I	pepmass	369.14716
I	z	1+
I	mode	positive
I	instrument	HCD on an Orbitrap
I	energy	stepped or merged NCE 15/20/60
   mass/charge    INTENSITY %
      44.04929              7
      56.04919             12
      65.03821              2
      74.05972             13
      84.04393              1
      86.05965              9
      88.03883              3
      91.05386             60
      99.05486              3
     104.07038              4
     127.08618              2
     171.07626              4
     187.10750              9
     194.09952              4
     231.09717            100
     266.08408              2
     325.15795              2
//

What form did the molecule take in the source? [M+H]+. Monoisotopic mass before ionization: 368.1406. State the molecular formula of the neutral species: C17H24N2O5S. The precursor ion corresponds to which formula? C17H25N2O5S+. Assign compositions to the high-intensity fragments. 231.09717 C9H15N2O5+; 187.10750 C8H15N2O3+; 171.07626 C7H11N2O3+; 91.05386 C7H7+; 86.05965 C4H8NO+; 74.05972 C3H8NO+; 56.04919 C3H6N+; 44.04929 C2H6N+. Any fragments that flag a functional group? 91.05386 = benzyl/tropylium. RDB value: 7. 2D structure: COC(=O)C(C)NC(=O)C(CCSC)NC(=O)OCc1ccccc1.
